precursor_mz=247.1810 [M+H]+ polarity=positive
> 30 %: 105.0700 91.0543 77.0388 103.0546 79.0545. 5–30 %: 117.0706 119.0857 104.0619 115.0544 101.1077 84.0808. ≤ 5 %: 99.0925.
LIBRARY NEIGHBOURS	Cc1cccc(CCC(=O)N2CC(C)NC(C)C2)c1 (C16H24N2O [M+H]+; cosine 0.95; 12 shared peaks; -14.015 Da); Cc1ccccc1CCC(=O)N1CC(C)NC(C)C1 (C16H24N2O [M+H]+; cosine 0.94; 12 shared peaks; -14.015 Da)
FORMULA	C15H22N2O
FRAGMENTS	105.0700 C8H9+, 103.0546 C8H7+, 91.0543 C7H7+, 79.0545 C6H7+, 77.0388 C6H5+
SMILES	Cc1cccc(CCC(=O)N2CCNC(C)C2)c1
INSTRUMENT	Bruker timsTOF Pro 2
COLLISION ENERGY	60 eV
CCS	154.7
